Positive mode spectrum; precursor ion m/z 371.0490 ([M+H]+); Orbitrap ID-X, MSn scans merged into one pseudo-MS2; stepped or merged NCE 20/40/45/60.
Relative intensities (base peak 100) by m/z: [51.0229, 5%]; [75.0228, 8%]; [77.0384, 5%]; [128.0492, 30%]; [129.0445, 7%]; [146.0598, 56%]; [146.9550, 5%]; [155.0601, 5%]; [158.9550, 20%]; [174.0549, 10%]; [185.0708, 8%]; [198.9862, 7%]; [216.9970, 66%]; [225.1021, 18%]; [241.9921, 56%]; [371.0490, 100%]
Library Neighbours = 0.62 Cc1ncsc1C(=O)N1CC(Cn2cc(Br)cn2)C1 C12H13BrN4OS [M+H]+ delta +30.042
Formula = C17H15BrN4O
Smiles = O=C(c1ccc2ccccc2n1)N1CC(Cn2cc(Br)cn2)C1
